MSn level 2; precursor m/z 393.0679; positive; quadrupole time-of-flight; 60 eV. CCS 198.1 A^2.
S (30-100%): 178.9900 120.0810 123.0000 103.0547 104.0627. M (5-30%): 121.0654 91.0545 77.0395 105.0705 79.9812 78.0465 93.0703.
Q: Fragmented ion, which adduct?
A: [M+H]+
Q: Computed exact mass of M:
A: 392.0598
Q: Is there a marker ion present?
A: 91.0545 = benzyl/tropylium, 77.0395 = phenyl
Q: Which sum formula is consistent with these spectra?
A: C18H17ClN2O4S
Q: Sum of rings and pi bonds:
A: 11
Q: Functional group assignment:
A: amide, sulfonamide, benzene ring, furan, aryl chloride
Q: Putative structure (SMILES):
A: CC(c1ccc(S(N)(=O)=O)cc1)N(C)C(=O)c1cc2cc(Cl)ccc2o1
